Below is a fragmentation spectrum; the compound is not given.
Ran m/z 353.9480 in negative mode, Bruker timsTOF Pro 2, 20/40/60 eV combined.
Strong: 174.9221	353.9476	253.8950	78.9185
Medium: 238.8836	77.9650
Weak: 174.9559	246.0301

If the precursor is [M-H]-, then M = 353.9480 + 1.0073 = 354.9553 Da.
Allowing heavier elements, C10H14BrNO4S2 fits at +1.4 ppm (RDBE 4).
Here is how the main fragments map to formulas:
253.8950 C5H5BrNO2S2-, loss of C5H8O2
238.8836 C5H4BrO2S2-, loss of C5H9NO2
174.9221 C5H4BrS-, loss of C5H9NO4S
78.9185 Br-, loss of C10H13NO4S2; bromide
77.9650 NO2S-, loss of C10H13BrO2S
Product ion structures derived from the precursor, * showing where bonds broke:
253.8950 *NS(=O)(=O)c1sc(C)cc1Br
238.8836 *S(=O)(=O)c1sc(C)cc1Br
174.9221 *c1sc(C)cc1Br
77.9650 *NS(*)(=O)=O
The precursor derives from (2S)-2-(3-bromo-5-methylthiophene-2-sulfonamido)-3-methylbutanoic acid (C10H14BrNO4S2), SMILES Cc1cc(Br)c(S(=O)(=O)NC(C(=O)O)C(C)C)s1.
Isomers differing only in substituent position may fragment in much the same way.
